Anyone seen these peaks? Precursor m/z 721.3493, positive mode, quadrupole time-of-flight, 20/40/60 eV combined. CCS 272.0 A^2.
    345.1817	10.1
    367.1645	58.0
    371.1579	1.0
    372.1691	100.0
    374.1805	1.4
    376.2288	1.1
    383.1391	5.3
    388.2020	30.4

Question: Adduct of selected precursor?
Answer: [2M+Na]+
Question: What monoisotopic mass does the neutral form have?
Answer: 349.1790
Question: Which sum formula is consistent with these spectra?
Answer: C21H23N3O2
